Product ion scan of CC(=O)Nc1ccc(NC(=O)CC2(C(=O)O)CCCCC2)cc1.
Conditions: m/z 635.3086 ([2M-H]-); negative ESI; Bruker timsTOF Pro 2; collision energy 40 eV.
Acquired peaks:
149.0723 / 9
167.0715 / 28
299.1388 / 11
317.1512 / 100
